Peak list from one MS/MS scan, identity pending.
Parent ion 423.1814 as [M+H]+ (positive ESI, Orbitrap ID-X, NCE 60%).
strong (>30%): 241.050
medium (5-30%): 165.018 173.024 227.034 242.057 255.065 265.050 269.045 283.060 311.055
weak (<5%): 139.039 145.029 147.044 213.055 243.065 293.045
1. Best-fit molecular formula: C25H26O6
2. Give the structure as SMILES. CC(C)=CCc1c(-c2ccc(O)cc2O)oc2c(CC=C(C)C)c(O)cc(O)c2c1=O
3. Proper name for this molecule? Mulberrin
4. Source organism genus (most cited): Morus
